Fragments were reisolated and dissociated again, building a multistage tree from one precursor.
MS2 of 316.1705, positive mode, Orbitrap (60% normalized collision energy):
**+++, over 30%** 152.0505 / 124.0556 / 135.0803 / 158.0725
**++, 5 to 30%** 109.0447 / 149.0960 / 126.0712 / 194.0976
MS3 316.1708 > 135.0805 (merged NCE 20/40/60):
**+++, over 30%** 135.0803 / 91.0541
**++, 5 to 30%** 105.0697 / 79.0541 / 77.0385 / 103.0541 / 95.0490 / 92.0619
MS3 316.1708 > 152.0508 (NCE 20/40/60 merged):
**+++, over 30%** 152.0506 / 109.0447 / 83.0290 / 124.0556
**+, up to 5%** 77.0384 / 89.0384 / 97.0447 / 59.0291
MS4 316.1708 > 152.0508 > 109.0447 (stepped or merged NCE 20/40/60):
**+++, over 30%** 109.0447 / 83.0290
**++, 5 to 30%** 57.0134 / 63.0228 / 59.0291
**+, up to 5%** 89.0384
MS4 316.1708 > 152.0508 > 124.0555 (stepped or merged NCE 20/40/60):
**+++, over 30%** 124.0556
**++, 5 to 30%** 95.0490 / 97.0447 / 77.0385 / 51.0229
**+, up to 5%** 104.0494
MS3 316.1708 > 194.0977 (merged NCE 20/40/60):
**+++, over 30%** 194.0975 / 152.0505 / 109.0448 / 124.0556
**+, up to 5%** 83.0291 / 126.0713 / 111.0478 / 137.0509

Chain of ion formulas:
C19H23FNO2+ -(C10H12FNO)-> C9H11O+
C19H23FNO2+ -(C11H16O)-> C8H7FNO+ -(CHNO)-> C7H6F+
C19H23FNO2+ -(C11H16O)-> C8H7FNO+ -(CO)-> C7H7FN+
C19H23FNO2+ -(C8H10O)-> C11H13FNO+
{"adduct": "[M+H]+", "formula": "C19H22FNO2", "name": "N-(3-fluoro-2-methylphenyl)-4-(4-methoxy-2-methylphenyl)butanamide", "smiles": "COc1ccc(CCCC(=O)Nc2cccc(F)c2C)c(C)c1"}
